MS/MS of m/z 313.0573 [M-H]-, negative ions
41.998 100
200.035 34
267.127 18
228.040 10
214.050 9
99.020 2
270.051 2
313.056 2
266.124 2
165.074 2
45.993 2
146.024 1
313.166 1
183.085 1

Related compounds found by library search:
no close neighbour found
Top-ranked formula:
C14H10N4O5
Exercise: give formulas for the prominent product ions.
228.040 C11H6N3O3-; 200.035 C11H6NO3-; 41.998 CNO-
Is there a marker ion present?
41.998 = cyanate
What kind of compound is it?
Azolidines / Imidazolidines
What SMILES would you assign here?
O=C1CN(N=Cc2ccc(-c3ccc([N+](=O)[O-])cc3)o2)C(=O)N1
What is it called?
dantrolene
MS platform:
Orbitrap ID-X
CE:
NCE 30
